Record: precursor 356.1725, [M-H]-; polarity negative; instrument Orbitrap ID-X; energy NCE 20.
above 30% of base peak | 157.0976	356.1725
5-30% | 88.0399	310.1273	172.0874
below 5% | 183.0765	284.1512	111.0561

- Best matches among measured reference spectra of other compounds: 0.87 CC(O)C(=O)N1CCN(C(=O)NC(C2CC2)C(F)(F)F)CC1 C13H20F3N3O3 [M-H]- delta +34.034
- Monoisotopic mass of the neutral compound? 357.1801
- Which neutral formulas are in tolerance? C18H23N5O3 (-0.9 ppm), C10H25ClFN9O2 (-1.7 ppm), C13H23F4N5O2 (+2.8 ppm), C11H28FN7OS2 (+4.8 ppm); 22 CHNOPSFCl formulas within 5 ppm
- Which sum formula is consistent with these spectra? C18H23N5O3
- What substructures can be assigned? amide, alcohol, urea, benzene ring, piperazine, pyrazole
- In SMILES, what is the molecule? Cc1ccn(-c2ccccc2NC(=O)N2CCN(C(=O)C(C)O)CC2)n1
